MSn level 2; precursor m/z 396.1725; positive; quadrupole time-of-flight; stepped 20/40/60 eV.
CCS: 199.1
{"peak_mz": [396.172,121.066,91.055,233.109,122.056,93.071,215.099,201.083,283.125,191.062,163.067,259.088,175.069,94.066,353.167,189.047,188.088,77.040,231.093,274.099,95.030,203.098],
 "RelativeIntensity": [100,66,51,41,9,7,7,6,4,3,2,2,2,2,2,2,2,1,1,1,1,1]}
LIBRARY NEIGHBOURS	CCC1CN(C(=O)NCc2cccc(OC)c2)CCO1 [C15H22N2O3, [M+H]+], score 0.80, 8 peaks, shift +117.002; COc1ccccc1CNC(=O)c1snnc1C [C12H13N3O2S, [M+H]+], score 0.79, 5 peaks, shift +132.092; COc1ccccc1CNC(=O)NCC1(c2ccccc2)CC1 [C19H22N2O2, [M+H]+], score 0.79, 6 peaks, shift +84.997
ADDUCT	[M+H]+
NEUTRAL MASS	395.1645
FORMULA	C22H22FN3O3
FRAGMENTS	233.109 C13H14FN2O+; 215.099 C13H12FN2+; 201.083 C12H10FN2+
GROUPS	amide, methoxy, benzene ring, pyrazole, aryl fluoride
SMILES	COc1ccccc1CNC(=O)C1CCOC1c1cnn(-c2ccccc2F)c1
